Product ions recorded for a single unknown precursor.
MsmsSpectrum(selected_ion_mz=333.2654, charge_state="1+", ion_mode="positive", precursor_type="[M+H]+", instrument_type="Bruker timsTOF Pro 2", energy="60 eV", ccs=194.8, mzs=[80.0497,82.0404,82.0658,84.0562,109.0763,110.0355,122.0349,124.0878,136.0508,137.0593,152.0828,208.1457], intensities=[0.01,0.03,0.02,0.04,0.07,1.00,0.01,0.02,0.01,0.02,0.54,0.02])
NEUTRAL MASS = 332.2576
PRECURSOR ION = C19H33N4O+
FRAGMENTS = 152.0828 C7H10N3O+; 109.0763 C6H9N2+
FORMULA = C19H32N4O
RDBE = 6
GROUPS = urea, pyrazole
SMILES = CC(C)Cn1ncc(NC(=O)NCC2CCCC23CC3)c1C(C)C
